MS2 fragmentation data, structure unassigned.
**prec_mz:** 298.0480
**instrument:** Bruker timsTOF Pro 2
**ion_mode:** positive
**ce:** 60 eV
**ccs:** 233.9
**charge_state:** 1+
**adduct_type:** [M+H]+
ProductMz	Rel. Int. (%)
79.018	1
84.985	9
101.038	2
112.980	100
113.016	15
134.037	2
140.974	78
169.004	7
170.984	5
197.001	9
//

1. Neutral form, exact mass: 297.0404
2. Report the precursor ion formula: C13H13ClNO5+
3. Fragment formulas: 197.001 C9H6ClO3+; 170.984 C7H4ClO3+; 140.974 C6H2ClO2+; 113.016 C6H6Cl+; 112.980 C5H2ClO+
4. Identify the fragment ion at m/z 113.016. C6H6Cl+
5. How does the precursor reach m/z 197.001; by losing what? C4H7NO2
6. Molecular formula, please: C13H12ClNO5
7. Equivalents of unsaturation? 8
8. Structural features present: carboxylic acid, amide, benzene ring, aryl chloride
9. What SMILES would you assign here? O=C(NC1(C(=O)O)CC1)c1cc(Cl)c2c(c1)OCCO2
